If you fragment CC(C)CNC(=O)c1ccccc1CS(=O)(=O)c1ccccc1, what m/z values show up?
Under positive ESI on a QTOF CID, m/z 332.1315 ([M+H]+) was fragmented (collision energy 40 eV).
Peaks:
90.0473 (3) [C7H6+]  97.0112 (24) [C5H5S+]  116.0499 (3) [C8H6N+]  118.0418 (9) [C8H6O+]  125.0061 (100) [C6H5OS+]  134.0607 (20) [C8H8NO+]  167.0861 (2)  177.0705 (17)  190.1238 (5) [C12H16NO+]  194.0728 (7)  195.0813 (31)  259.0426 (2) [C14H11O3S+]
